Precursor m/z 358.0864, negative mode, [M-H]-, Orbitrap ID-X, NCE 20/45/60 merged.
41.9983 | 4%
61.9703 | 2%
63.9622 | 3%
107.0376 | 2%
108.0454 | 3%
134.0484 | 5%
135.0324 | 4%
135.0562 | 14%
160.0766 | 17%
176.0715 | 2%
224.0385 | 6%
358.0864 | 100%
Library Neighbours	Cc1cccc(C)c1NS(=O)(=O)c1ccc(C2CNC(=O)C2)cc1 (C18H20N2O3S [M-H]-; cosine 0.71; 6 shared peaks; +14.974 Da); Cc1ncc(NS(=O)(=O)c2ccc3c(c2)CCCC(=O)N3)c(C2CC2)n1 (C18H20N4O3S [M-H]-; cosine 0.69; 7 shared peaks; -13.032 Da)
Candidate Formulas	C17H17N3O4S (-0.8 ppm), C8H17F4N3O8 (-4.2 ppm), C21H9N7 (+4.8 ppm); 54 CHNOPSFCl formulas within 5 ppm
Formula	C17H17N3O4S
Fragments	224.0385 C10H10NO3S-; 160.0766 C10H10NO-; 135.0562 C7H7N2O-
Groups	lactam, sulfonamide, benzene ring, pyridine
Smiles	n1cc(NS(=O)(=O)c2ccc(N3CCCC3=O)cc2)cc2c1OCC2
